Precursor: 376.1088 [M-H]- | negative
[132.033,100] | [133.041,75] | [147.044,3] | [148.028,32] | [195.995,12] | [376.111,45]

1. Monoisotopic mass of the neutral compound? 377.1158
2. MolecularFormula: C16H19N5O4S
3. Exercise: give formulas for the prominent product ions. 133.041 C7H5N2O-
4. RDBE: 10
5. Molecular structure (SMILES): CCn1cc(C2OCCC2NS(=O)(=O)c2ccc3[nH]c(=O)[nH]c3c2)cn1
6. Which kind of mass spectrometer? Bruker timsTOF Pro 2
7. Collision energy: 40 eV
8. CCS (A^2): 180.2
